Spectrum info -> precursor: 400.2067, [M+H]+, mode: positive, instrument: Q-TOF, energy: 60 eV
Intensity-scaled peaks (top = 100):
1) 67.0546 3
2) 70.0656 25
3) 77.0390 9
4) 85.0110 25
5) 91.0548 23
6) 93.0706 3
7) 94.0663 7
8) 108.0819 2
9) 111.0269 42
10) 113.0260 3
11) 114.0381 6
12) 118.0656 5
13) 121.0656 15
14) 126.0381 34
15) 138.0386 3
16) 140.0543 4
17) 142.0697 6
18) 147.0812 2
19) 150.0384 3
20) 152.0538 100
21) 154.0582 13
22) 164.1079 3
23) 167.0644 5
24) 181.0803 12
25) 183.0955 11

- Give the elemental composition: C22H29N3O2S
- Canonical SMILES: COc1ccccc1C1(CNC(=O)N(C)C2CCCc3nc(C)sc32)CCC1
